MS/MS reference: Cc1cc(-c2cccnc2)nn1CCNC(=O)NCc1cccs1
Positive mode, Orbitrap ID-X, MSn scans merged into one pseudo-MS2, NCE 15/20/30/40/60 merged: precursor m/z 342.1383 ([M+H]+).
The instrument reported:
mz = [42.0339, 44.0495, 53.0386, 70.0286, 78.0337, 97.0104, 117.0571, 143.0728, 160.0868, 171.0790, 172.0868, 183.0585, 186.1025, 203.1291, 229.1084, 342.1380]
intensity = [6, 7, 3, 10, 3, 28, 9, 2, 11, 2, 40, 3, 12, 10, 100, 13]
assignment = ["C2H4N+", "C2H6N+", "", "C3H4NO+", "C5H4N+", "C5H5S+", "", "", "C9H10N3+", "C10H9N3+", "C10H10N3+", "C8H11N2OS+", "C11H12N3+", "C11H15N4+", "C12H13N4O+", "C17H20N5OS+"]
